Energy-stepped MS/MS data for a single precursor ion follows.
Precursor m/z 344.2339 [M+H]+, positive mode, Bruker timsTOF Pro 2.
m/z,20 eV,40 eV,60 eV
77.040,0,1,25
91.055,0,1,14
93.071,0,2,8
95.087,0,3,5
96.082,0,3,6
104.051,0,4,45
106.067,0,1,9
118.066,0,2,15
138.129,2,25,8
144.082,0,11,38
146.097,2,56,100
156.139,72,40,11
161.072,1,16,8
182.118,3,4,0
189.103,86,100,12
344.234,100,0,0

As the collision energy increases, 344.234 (C20H30N3O2+) gives way to 146.097 (C10H12N+) as the dominant ion.
- Chemical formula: C20H29N3O2
- Annotation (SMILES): O=C(NC1CCN(c2ccccc2)C1)N1CCC(C2CCCO2)CC1
- Identity: 4-(oxolan-2-yl)-N-(1-phenylpyrrolidin-3-yl)piperidine-1-carboxamide
